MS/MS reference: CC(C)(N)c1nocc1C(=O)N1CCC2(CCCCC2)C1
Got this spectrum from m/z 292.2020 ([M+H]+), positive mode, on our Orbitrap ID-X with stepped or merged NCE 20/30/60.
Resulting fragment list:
58.065:5 67.054:4 68.013:42 81.070:11 96.008:60 136.039:11 138.127:6 140.143:9 217.134:7 275.175:97 292.202:100
